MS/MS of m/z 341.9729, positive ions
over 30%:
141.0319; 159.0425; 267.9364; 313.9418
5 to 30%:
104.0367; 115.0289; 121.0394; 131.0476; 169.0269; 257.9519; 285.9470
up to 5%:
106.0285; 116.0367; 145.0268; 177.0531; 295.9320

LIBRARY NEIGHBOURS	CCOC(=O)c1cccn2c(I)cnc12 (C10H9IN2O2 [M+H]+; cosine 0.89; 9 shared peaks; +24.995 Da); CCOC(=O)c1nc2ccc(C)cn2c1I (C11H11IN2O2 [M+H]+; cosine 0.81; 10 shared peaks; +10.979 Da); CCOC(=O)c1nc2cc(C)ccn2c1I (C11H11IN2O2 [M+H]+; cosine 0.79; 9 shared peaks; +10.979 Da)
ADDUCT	[M+H]+
FORMULA	C11H8IN3O2
FRAGMENTS	313.9418 C9H5IN3O2+, 267.9364 C8H3IN3+, 141.0319 C8H3N3+
NEUTRAL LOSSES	C2H4 (ethylene) to 313.9418
SMILES	CCOC(=O)c1nc2c(C#N)cccn2c1I
INSTRUMENT	Orbitrap ID-X
COLLISION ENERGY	60% (normalized)
